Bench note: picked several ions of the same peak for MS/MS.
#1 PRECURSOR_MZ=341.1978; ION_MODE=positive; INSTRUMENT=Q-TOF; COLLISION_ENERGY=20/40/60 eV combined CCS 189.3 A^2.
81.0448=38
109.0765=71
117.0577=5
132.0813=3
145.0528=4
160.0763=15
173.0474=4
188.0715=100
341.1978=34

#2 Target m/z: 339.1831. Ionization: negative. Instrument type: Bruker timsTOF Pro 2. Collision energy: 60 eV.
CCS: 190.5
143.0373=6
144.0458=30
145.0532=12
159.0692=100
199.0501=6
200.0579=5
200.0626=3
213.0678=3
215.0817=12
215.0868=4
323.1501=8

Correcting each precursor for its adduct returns 340.1905 from 341.1978 as [M+H]+; 340.1904 from 339.1831 as [M-H]-.
Molecular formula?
C19H24N4O2
Peak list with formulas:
from the [M-H]- precursor, 323.1501 C18H19N4O2-, 215.0817 C12H11N2O2-, 200.0579 C11H8N2O2-, 199.0501 C11H7N2O2-, 144.0458 C9H6NO-
Translate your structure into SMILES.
CCN(Cc1cnn(CC)c1)C(=O)c1ccc2c(c1)C(C)(C)C(=O)N2
